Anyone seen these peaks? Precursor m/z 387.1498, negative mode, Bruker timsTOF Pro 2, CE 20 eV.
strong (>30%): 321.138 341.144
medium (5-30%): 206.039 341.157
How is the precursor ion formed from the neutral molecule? [M+HCOO]-
Which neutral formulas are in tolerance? C17H24ClFN2O2 (+1.6 ppm), C15H29ClFO3P (-3.2 ppm), C17H27ClN2OS (-4.9 ppm); 51 CHNOPSFCl formulas within 10 ppm
Neutral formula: C17H24ClFN2O2
Annotated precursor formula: C18H25ClFN2O4-
Main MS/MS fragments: 341.144 C17H23ClFN2O2-, 321.138 C17H22ClN2O2-
Any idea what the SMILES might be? CC(C)C(NC(=O)N1CCCC(CO)C1)c1ccc(Cl)cc1F
